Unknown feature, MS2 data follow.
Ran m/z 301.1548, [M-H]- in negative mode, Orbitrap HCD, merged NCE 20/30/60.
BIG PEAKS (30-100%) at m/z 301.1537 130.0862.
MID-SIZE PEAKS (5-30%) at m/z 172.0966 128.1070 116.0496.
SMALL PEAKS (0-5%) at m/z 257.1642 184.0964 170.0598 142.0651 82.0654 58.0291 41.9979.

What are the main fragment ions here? 172.0966 C8H14NO3-, 130.0862 C6H12NO2-, 128.1070 C7H14NO-
State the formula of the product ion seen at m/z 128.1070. C7H14NO-
What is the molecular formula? C17H22N2O3
How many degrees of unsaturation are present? 8
Key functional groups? carboxylic acid, amide, benzene ring, indole
Which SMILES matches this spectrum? CCCCC(NC(=O)CCc1c[nH]c2ccccc12)C(=O)O
